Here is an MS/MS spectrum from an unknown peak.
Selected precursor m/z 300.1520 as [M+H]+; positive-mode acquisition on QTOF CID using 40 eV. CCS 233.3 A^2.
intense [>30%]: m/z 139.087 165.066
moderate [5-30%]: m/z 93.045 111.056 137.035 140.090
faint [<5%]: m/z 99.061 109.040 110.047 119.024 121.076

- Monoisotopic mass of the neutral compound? 299.1445
- Looking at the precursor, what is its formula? C14H20F2N3O2+
- Major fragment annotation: 165.066 C8H9N2O2+; 139.087 C7H11N2O+; 137.035 C6H5N2O2+; 111.056 C5H7N2O+; 93.045 C5H5N2+
- Interpret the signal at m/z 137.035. C6H5N2O2+
- Neutral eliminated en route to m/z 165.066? C6H11F2N
- Formula: C14H19F2N3O2
- Rings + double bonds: 6
- Which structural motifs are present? urea, pyridine
- What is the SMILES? C(=O)(Nc1cccn(CC)c1=O)NC1CCCC(F)(F)C1
